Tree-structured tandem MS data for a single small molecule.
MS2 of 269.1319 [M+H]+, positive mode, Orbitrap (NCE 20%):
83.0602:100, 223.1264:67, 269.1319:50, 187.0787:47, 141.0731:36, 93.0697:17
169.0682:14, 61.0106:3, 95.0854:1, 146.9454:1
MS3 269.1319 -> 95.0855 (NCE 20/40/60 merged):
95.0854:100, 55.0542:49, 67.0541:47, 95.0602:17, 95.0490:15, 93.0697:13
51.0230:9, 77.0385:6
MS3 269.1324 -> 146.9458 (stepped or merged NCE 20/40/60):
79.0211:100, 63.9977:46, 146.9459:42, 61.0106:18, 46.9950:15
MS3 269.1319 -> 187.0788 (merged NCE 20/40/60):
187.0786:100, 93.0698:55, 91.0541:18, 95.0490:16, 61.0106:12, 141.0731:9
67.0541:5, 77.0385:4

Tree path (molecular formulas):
C13H21N2O2S+ -(C6H10N2O2S)-> C7H11+
C13H21N2O2S+ -(C4H6N2)-> C9H15O2S+
1. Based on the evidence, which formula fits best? C13H20N2O2S
2. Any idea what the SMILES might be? CSCC1CCC(C(=O)O)(n2cc(C)cn2)CC1
3. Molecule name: 1-(4-methyl-1H-pyrazol-1-yl)-4-[(methylsulfanyl)methyl]cyclohexane-1-carboxylic acid
